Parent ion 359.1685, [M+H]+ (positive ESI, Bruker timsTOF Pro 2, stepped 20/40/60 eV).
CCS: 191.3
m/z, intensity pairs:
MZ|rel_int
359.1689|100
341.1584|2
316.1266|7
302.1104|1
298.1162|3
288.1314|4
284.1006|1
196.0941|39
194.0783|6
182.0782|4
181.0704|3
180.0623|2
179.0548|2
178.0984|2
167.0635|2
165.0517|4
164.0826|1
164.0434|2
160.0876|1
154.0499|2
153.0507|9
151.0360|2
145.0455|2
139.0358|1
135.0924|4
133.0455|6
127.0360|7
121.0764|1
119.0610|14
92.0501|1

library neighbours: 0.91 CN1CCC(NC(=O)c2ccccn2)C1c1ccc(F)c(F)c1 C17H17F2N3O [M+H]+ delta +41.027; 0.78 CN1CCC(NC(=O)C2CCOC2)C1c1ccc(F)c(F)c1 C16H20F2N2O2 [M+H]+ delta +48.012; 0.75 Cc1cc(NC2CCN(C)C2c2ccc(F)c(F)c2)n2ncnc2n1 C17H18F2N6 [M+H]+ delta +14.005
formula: C19H20F2N4O
precursor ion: C19H21F2N4O+
fragments: 196.0941 C11H12F2N+; 153.0507 C9H7F2+; 127.0360 C7H5F2+
groups: amide; tertiary amine; benzene ring; pyrrolidine; pyrimidine; aryl fluoride
smiles: CN1CCC(NC(=O)c2ccnc(C3CC3)n2)C1c1ccc(F)c(F)c1
name: 2-cyclopropyl-N-[2-(3,4-difluorophenyl)-1-methylpyrrolidin-3-yl]pyrimidine-4-carboxamide
